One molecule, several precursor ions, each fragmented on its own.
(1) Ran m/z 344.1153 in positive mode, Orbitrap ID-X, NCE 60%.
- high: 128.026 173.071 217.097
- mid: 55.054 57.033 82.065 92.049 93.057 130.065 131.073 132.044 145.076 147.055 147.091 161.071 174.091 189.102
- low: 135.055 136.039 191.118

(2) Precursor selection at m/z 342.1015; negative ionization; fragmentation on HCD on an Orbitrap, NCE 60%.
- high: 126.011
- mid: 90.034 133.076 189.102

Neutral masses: 343.1080 from 344.1153 as [M+H]+; 343.1088 from 342.1015 as [M-H]-.
FORMULA	C18H18ClN3O2
FRAGMENTS	from the [M+H]+ precursor, 217.097 C12H13N2O2+, 173.071 C10H9N2O+, 128.026 C6H7ClN+, 92.049 C6H6N+, 82.065 C5H8N+
SMILES	O=C(Nc1cccc(N2CCCCC2=O)c1)Nc1ccccc1Cl
